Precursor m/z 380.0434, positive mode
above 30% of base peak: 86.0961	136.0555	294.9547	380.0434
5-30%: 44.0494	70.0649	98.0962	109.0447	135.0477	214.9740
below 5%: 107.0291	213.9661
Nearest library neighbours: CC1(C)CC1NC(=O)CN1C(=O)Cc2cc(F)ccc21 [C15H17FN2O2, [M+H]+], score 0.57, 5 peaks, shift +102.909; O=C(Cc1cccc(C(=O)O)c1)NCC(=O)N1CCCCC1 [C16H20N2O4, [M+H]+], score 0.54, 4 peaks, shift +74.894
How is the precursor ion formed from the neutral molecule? [M+H]+
So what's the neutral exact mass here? 379.0365
Determine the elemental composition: C13H19BrFN3O2S
Assigned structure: CCCN1CCN(c2c(F)cc(S(N)(=O)=O)cc2Br)CC1
Instrument: Orbitrap ID-X, MSn scans merged into one pseudo-MS2
Which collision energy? stepped or merged NCE 20/40/45/60
